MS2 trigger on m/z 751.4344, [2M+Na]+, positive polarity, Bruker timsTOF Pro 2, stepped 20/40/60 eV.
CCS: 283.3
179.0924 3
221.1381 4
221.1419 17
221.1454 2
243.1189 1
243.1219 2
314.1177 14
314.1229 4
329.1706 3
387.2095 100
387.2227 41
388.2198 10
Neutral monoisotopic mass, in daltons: 364.2223
MolecularFormula: C17H28N6O3
Precursor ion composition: C34H56N12NaO6+
Groups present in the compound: amide; imide; methoxy; tertiary amine; urea; piperazine; pyrimidine
Proposed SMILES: COc1ccnc(N2CCN(C(C)C(=O)NC(=O)NC(C)(C)C)CC2)n1
